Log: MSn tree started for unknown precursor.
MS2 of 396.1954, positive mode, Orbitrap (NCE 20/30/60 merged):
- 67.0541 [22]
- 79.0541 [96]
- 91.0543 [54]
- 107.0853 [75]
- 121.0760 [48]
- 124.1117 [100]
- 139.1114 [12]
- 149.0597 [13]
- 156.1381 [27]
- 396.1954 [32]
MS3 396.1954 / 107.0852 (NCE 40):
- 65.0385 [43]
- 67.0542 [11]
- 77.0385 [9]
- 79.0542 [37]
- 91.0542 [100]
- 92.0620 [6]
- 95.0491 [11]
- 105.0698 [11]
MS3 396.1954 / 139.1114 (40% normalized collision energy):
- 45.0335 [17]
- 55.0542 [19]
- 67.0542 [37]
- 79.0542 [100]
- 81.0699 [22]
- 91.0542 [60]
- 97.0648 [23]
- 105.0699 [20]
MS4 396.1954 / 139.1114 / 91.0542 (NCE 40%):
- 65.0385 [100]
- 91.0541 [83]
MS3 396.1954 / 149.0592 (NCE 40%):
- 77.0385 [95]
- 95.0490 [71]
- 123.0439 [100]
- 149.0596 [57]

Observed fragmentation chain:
C19H30N3O4S+, minus C11H19N3O4S gives C8H11+
C19H30N3O4S+, minus C10H15N3O3S gives C9H15O+, minus C2H8O gives C7H7+
C19H30N3O4S+, minus C10H21N3O2S gives C9H9O2+
Anyone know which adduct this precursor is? [M+H]+. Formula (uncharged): C19H29N3O4S. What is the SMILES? CCS(=O)(=O)Nc1ccc(NC(=O)NC2C(C)C(OC)C23CCC3)cc1C.
